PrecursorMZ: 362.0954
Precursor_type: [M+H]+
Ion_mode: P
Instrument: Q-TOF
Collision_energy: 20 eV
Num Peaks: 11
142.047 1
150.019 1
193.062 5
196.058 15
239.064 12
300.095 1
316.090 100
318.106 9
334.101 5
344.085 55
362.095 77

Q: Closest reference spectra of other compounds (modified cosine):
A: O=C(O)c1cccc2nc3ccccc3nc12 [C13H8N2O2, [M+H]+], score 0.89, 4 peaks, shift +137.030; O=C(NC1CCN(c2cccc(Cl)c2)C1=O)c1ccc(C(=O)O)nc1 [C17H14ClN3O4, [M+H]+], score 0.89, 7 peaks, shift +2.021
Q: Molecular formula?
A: C17H13F2N3O4
Q: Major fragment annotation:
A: 344.085 C17H12F2N3O3+, 318.106 C16H14F2N3O2+, 316.090 C16H12F2N3O2+, 239.064 C11H9F2N2O2+, 196.058 C10H8F2NO+
Q: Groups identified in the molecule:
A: carboxylic acid; amide; lactam; benzene ring; pyridine; aryl fluoride
Q: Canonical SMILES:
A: O=C(NC1CCN(c2c(F)cccc2F)C1=O)c1ccc(C(=O)O)nc1
